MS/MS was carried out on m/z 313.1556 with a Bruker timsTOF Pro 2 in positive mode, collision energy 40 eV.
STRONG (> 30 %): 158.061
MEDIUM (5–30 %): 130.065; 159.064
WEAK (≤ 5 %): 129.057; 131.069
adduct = [M+H]+
formula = C18H20N2O3
smiles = CCOC(=O)C1CCN(C(=O)c2cccc3ncccc23)CC1
name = ethyl 1-(quinoline-5-carbonyl)piperidine-4-carboxylate
